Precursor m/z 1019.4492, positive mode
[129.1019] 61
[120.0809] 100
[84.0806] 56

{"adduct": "[M+H]+", "formula": "C49H66N10O10S2", "smiles": "CC(O)C(CO)NC(=O)C1CSSCC(NC(=O)C(N)Cc2ccccc2)C(=O)NC(Cc2ccccc2)C(=O)NC(Cc2c[nH]c3ccccc23)C(=O)NC(CCCCN)C(=O)NC(C(C)O)C(=O)N1", "name": "Octreotide", "instrument": "Orbitrap ID-X", "collision_energy": "stepped or merged NCE 20/30/60"}
